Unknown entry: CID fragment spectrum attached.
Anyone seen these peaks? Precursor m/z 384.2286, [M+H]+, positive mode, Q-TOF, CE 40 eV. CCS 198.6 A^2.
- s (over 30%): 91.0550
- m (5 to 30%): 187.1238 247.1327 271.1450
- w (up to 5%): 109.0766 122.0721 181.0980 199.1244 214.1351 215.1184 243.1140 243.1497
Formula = C22H29N3O3
Smiles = CCOC(=O)C(NC(=O)C1CCCC1)c1c(C)nn(Cc2ccccc2)c1C
